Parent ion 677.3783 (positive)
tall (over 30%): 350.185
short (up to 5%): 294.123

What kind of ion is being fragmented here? [2M+Na]+. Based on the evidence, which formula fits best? C19H25N3O2. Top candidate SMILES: C1(c2ccccc2OC)CC1C(=O)Nc1cc(C)nn1C(C)(C)C. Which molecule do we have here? N-(1-tert-butyl-3-methyl-1H-pyrazol-5-yl)-2-(2-methoxyphenyl)cyclopropane-1-carboxamide. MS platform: Bruker timsTOF Pro 2. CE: stepped 20/40/60 eV. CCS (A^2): 262.2.
